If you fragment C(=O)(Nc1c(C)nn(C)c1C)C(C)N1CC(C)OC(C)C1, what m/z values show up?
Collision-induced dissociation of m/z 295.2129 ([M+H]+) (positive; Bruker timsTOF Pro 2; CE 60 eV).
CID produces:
>30% at m/z 142.123, 84.081.
5-30% at m/z 109.076, 70.066, 124.112, 96.081, 98.097, 100.075, 114.091, 82.065, 79.054.
<5% at m/z 86.096, 81.057, 94.065, 95.060, 100.112.
